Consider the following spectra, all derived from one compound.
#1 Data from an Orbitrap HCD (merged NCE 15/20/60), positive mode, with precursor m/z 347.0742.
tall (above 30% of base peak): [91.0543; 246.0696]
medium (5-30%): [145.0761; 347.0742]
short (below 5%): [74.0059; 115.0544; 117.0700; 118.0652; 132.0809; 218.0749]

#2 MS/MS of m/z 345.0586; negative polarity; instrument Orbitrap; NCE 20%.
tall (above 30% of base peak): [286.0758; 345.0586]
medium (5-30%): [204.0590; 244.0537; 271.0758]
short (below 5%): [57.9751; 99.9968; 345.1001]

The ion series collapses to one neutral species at 346.0669 from 347.0742 as [M+H]+; 346.0659 from 345.0586 as [M-H]-.
1. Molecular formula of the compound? C14H14N6OS2
2. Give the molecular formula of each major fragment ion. from the [M-H]- precursor, 244.0537 C12H10N3OS-; 204.0590 C10H10N3S-; 99.9968 C2H2N3S-
3. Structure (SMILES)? s1cnnc1NC(=O)CSc1nnc(Cc2ccccc2)n1C
4. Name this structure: 2-[(5-benzyl-4-methyl-4H-1,2,4-triazol-3-yl)sulfanyl]-N-(1,3,4-thiadiazol-2-yl)acetamide
